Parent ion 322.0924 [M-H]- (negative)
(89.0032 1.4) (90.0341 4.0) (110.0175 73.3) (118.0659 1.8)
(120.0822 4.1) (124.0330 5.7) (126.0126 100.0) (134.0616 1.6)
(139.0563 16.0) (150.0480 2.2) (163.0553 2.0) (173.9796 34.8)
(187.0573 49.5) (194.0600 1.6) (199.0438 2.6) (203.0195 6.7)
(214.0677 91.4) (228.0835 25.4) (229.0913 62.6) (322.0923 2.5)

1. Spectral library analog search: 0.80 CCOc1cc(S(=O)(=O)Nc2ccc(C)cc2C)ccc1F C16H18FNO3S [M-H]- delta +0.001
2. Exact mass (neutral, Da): 323.0991
3. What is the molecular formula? C16H18FNO3S
4. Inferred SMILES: CCOc1cc(S(=O)(=O)Nc2ccccc2CC)ccc1F
5. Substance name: 3-ethoxy-N-(2-ethylphenyl)-4-fluorobenzene-1-sulfonamide
6. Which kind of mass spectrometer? Bruker timsTOF Pro 2
7. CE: 40 eV
8. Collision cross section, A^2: 174.9
